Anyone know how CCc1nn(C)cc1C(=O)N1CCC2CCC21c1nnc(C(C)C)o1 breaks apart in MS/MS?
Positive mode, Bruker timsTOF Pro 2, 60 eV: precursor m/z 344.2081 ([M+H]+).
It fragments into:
# Small [0-5%]
82.066,83.062 [C4H7N2+],94.053 [C5H6N2+]
# Medium [5-30%]
82.030 [C4H4NO+],92.050 [C6H6N+],109.077 [C6H9N2+],122.048
# Large [30-100%]
137.071 [C7H9N2O+]
CCS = 188.1
